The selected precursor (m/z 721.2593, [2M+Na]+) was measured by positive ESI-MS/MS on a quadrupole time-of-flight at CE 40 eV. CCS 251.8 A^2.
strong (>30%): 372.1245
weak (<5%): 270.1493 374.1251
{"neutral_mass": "349.1348", "formula": "C18H23NO4S", "smiles": "Cc1ccc2c(CC(=O)N3CCCCC3CS(C)(=O)=O)coc2c1"}
